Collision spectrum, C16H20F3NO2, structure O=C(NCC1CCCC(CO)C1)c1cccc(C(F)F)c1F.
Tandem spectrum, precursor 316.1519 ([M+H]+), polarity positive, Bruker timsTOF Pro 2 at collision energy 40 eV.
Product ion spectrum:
81.070/2%; 109.101/8%; 145.026/5%; 173.021/100%; 190.048/8%
